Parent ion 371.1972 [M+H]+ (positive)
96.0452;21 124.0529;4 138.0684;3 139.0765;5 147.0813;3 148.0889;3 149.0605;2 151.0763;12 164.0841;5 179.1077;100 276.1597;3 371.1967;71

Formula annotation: C21H26N2O4
Formula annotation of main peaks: 179.1077 C11H15O2+, 164.0841 C10H12O2+, 96.0452 C5H6NO+
What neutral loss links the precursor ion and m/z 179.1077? C10H12N2O2
Moieties: amide; methoxy; benzene ring; pyridine; pyrrolidine
Output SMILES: n1cccc(OC2CCN(C(=O)C(C)(C)c3ccc(OC)c(OC)c3)C2)c1
Instrument: Bruker timsTOF Pro 2
Energy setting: 20/40/60 eV combined
Collision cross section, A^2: 183.2
